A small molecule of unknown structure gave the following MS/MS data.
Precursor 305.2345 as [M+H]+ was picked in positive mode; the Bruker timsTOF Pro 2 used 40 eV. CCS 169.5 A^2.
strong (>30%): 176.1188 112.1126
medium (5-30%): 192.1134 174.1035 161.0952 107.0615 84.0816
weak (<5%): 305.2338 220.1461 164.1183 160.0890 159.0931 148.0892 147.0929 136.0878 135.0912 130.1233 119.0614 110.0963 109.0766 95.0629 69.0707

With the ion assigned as [M+H]+, the free molecule has mass 305.2345 - 1.0073 = 304.2272.
Considering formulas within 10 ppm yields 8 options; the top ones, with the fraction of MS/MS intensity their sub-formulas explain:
C15H33N2O2P -2.4 ppm, 51%
C17H28N4O +3.0 ppm, 100%
C10H25FN10 +8.1 ppm, 53%
Unlike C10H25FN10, C17H28N4O can explain m/z 160.0890, namely as C9H10N3+.
Formula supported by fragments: C17H28N4O, +3.0 ppm, RDBE 6.
Working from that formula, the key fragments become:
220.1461 C12H18N3O+, loss of piperidine (C5H11N)
192.1134 C10H14N3O+, loss of C7H15N
176.1188 C10H14N3+, loss of C7H15NO
174.1035 C10H12N3+, loss of C7H17NO
147.0929 C9H11N2+, loss of C8H18N2O
112.1126 C7H14N+, loss of C10H15N3O
107.0615 C6H7N2+, loss of C11H22N2O
84.0816 C5H10N+, loss of C12H19N3O; tetrahydropyridinium (piperidine type)
Bond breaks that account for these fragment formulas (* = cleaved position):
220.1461 *CCOC1CCN(c2ncc(C)c(C)n2)C1
192.1134 *OC1CCN(c2ncc(C)c(C)n2)C1
176.1188 *C1CCN(c2ncc(C)c(C)n2)C1
174.1035 *C1CCN(c2ncc(C)c(C)n2)C1
So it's Cc1cnc(N2CCC(OCCN3CCCCC3)C2)nc1C, which fits C17H28N4O.
